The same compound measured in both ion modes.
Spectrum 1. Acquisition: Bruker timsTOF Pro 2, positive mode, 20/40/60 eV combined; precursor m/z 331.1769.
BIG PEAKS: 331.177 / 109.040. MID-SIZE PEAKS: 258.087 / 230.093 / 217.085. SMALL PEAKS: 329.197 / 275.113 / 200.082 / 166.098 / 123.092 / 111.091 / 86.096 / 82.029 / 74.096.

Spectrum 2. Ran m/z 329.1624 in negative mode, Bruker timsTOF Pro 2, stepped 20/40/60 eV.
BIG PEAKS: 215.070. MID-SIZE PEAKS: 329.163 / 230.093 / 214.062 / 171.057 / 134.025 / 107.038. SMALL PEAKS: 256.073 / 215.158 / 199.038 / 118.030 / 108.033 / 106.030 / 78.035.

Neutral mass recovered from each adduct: 330.1696 from 331.1769 as [M+H]+; 330.1697 from 329.1624 as [M-H]-.
FORMULA	C17H22N4O3
FRAGMENTS	from the [M-H]- precursor, 256.073 C13H10N3O3-; 230.093 C12H12N3O2-; 214.062 C11H8N3O2-; 171.057 C10H7N2O-; 134.025 C7H4NO2-
SMILES	C(C)(C)CNC(=O)COc1ccc(NC(=O)c2cnn(C)c2)cc1
